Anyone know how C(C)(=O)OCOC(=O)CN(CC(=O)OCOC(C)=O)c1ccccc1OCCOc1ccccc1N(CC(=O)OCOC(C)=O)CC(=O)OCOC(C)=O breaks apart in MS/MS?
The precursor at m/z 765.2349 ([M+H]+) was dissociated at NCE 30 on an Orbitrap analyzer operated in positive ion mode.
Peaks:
strong (>30%) | 531.199; 415.188; 276.087 [C14H14NO5+]; 204.065 [C11H10NO3+]; 164.107; 160.076
